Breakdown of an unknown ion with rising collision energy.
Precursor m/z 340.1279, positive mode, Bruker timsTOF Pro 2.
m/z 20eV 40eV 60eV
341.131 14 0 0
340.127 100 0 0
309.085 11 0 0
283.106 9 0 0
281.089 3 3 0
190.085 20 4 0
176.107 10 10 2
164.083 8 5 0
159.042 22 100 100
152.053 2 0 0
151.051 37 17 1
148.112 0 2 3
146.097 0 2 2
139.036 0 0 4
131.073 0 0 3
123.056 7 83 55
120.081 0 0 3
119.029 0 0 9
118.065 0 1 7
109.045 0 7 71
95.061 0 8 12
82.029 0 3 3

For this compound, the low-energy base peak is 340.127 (C16H17F3N3O2+) and the high-energy base peak is 159.042 (C8H6F3+).
Q: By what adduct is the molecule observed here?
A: [M+H]+
Q: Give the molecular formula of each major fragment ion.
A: 309.085 C15H12F3N2O2+; 190.085 C9H11F3N+; 159.042 C8H6F3+; 151.051 C7H7N2O2+; 123.056 C6H7N2O+; 109.045 C7H6F+; 95.061 C5H7N2+
Q: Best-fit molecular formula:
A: C16H16F3N3O2
Q: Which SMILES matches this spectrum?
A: Cc1nc(C(=O)N(C)Cc2ccc(C(F)(F)F)cc2)c(=O)[nH]c1C
